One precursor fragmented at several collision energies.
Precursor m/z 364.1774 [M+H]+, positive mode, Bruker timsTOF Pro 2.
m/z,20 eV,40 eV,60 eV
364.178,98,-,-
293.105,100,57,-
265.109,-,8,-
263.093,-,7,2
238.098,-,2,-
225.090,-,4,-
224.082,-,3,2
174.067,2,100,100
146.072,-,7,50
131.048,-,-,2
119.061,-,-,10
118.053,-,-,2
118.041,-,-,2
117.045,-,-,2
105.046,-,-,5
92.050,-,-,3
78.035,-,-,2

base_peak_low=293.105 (C16H13N4O2+); base_peak_high=174.067 (C9H8N3O+)
FRAGMENTS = 293.105 C16H13N4O2+, 174.067 C9H8N3O+, 146.072 C8H8N3+, 119.061 C7H7N2+
FORMULA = C20H21N5O2
SMILES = Cc1nn(C)c2ncc(C(=O)Nc3cccc(C(=O)N4CCCC4)c3)cc12
